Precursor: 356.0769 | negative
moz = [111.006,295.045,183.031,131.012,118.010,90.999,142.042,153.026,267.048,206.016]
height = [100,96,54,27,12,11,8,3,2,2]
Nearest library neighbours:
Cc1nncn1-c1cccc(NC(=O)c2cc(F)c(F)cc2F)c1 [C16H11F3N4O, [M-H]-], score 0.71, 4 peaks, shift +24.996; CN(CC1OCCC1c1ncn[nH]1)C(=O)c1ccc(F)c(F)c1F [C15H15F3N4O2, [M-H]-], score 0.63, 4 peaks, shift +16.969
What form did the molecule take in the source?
[M-H]-
Calc. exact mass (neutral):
357.0837
MolecularFormula:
C17H10F3N5O
Which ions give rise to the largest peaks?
295.045 C15H5F2N4O-; 131.012 C6H2F3-; 111.006 C6HF2-; 90.999 C6F-
Functional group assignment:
amide, nitrile, benzene ring, aryl fluoride
Structure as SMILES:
Cc1nc(NC(=O)c2c(F)cc(F)cc2F)n(-c2ccc(C#N)cc2)n1
Instrument:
Bruker timsTOF Pro 2
Collision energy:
60 eV
Collision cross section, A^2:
177.8
